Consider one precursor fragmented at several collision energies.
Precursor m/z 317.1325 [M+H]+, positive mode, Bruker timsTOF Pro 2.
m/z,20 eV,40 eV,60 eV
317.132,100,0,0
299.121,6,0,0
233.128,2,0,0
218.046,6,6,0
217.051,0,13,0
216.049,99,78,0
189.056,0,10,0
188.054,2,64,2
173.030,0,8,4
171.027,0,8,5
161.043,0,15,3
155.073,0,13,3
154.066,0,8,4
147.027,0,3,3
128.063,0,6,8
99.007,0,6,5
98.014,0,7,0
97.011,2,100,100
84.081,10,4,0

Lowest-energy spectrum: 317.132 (C17H21N2O2S+) on top. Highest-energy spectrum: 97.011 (C5H5S+) on top.
1. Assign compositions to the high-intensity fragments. 216.049 C12H10NOS+; 188.054 C11H10NS+; 155.073 C11H9N+; 97.011 C5H5S+
2. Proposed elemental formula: C17H20N2O2S
3. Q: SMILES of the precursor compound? N(Cc1ccsc1)c1cccc(C(=O)N2CCCC(O)C2)c1
